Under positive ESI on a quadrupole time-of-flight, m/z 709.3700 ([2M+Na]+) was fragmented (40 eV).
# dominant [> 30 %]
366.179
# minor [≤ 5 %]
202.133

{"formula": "C19H25N3O3", "precursor_ion": "C38H50N6NaO6+", "fragments": "366.179 C19H25N3NaO3+", "rdbe": "9", "smiles": "COc1ccccc1OCC(=O)N1CCCCC1Cn1cc(C)cn1"}
